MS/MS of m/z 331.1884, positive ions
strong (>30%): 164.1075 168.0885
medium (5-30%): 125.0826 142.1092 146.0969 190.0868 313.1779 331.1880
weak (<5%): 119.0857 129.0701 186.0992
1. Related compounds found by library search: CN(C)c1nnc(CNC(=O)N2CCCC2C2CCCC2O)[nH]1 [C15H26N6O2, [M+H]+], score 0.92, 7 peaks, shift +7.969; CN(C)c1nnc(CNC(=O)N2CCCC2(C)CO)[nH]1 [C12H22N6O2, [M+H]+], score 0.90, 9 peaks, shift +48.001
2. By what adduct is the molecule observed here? [M+H]+
3. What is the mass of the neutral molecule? 330.1804
4. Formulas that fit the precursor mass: C16H22N6O2 (+2.1 ppm), C13H28F2N2O3S (+6.8 ppm), C15H29F3O2S (-8.8 ppm), C13H23F5N4 (-9.6 ppm); 37 CHNOPSFCl formulas within 10 ppm
5. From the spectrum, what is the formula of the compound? C16H22N6O2
6. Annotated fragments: 313.1779 C16H21N6O+, 190.0868 C11H12NO2+, 168.0885 C6H10N5O+, 164.1075 C10H14NO+, 146.0969 C10H12N+, 142.1092 C5H12N5+, 125.0826 C5H9N4+
7. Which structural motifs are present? alcohol; urea; benzene ring
8. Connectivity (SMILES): CN(C)c1nnc(CNC(=O)N2CCc3ccccc3C2CO)[nH]1
9. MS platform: Bruker timsTOF Pro 2
10. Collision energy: 20 eV
11. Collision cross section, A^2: 181.8
